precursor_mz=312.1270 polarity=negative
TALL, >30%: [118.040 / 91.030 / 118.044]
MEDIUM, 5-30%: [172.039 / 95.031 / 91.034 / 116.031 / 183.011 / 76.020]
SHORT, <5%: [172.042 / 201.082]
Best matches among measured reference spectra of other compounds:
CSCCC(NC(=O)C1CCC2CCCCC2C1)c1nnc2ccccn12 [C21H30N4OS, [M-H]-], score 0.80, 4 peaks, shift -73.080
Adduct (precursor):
[M-H]-
So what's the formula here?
C16H16FN5O
Which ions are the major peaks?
172.039 C8H4N4O-; 118.040 C6H4N3-; 95.031 C6H4F-
Give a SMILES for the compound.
CC(NC(=O)NCc1ccc(F)cc1)c1nnc2ccccn12
Which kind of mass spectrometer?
Bruker timsTOF Pro 2
CE:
60 eV
CCS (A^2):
173.3
